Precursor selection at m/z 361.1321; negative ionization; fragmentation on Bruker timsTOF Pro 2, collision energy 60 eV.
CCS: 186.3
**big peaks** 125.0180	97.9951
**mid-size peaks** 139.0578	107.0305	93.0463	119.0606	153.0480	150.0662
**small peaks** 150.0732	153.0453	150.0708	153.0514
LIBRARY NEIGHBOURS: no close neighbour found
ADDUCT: [M-H]-
CANDIDATE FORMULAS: C15H21F3N4OS (+1.5 ppm), C20H26O2S2 (+5.4 ppm), C15H19ClN8O (+6.5 ppm), C19H22O7 (+7.8 ppm); 95 CHNOPSFCl formulas within 10 ppm
FORMULA: C15H21F3N4OS
NAME: 1-(4-cyclobutyl-1,3-thiazol-2-yl)-3-{[1-(2,2,2-trifluoroethyl)pyrrolidin-3-yl]methyl}urea
SMILES: O=C(NCC1CCN(CC(F)(F)F)C1)Nc1nc(C2CCC2)cs1
